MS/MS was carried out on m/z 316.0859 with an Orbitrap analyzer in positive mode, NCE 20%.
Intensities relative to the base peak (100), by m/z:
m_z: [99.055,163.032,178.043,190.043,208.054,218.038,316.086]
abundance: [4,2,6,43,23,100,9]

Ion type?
[M+H]+
Possible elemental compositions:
C14H13N5O2S (-1.2 ppm), C15H19Cl2NO2 (-2.1 ppm), C7H16ClFN7O2P (+3.4 ppm), C7H15F5N3O3P (+4.8 ppm), C11H14FN5O3S (-4.8 ppm); 27 CHNOPSFCl formulas within 5 ppm
Which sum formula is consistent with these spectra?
C14H13N5O2S
Suggested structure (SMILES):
Cc1cc(NC(=O)CSc2ncnn2-c2ccccc2)no1
